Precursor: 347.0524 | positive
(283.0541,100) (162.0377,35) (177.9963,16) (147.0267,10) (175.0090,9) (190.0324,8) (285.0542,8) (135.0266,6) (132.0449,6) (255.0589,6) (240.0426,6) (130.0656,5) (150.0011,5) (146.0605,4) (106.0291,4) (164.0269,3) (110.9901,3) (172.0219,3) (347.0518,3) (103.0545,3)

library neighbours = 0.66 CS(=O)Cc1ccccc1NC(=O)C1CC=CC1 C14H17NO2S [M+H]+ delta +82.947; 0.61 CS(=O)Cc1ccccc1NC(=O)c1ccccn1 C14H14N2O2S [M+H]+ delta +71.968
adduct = [M+H]+
formula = C16H14N2O3S2
fragments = 283.0541 C15H11N2O2S+, 177.9963 C8H4NO2S+, 135.0266 C8H7S+
smiles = o1ccc(-c2nc(C(=O)Nc3cccc(CS(C)=O)c3)cs2)c1
instrument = Bruker timsTOF Pro 2
collision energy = stepped 20/40/60 eV
ccs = 178.1
